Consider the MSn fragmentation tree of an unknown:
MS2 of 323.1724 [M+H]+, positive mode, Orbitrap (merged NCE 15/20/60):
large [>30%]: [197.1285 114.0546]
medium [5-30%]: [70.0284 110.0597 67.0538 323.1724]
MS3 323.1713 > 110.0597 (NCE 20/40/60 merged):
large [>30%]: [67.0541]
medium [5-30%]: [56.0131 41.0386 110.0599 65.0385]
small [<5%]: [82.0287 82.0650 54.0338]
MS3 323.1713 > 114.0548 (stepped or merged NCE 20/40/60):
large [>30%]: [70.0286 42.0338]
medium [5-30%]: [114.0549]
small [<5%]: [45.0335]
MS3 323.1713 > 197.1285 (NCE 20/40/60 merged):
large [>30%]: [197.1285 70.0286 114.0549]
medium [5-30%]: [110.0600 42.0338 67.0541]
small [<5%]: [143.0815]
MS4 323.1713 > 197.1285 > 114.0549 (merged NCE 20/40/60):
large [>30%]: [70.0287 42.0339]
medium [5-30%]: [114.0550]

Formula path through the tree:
C15H23N4O4+ -(C9H15N3O3)-> C6H8NO+
C15H23N4O4+ -(C10H15N3O2)-> C5H8NO2+
C15H23N4O4+ -(C5H6N2O2)-> C10H17N2O2+ -(C5H9N)-> C5H8NO2+
Formula	C15H22N4O4
Smiles	COc1cncc(OC2CCCN(C(=O)N3CCOCC3)C2)n1
